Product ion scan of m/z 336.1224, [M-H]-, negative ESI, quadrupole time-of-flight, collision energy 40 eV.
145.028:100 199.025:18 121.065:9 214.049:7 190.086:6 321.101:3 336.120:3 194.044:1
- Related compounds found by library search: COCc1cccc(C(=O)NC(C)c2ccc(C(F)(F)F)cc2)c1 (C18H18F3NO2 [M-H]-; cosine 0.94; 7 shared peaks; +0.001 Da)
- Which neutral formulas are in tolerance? C14H28NO2PS2 (-0.7 ppm), C21H20FNS (-1.1 ppm), C18H18F3NO2 (+2.1 ppm); 60 CHNOPSFCl formulas within 10 ppm
- What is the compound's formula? C18H18F3NO2
- Best-matching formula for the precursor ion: C18H17F3NO2-
- Write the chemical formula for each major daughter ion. 199.025 C9H4F3NO-, 145.028 C7H4F3-, 121.065 C8H9O-
- Putative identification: 4-(methoxymethyl)-N-{1-[3-(trifluoromethyl)phenyl]ethyl}benzamide
- Propose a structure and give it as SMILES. COCc1ccc(C(=O)NC(C)c2cccc(C(F)(F)F)c2)cc1
